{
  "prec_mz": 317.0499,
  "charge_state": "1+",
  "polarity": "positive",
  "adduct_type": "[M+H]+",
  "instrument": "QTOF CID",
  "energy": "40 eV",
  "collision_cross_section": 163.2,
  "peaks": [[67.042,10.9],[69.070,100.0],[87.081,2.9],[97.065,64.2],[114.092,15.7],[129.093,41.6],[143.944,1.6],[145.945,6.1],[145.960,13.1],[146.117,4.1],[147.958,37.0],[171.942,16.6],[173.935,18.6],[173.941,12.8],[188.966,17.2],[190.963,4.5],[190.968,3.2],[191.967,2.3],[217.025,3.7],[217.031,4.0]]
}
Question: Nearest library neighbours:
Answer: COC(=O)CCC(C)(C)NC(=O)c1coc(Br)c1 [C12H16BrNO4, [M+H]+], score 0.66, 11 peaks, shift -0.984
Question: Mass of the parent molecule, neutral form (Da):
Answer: 316.0423
Question: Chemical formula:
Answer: C12H17BrN2O3
Question: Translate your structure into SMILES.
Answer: COC(=O)CCC(C)(C)NC(=O)c1cc(Br)c[nH]1
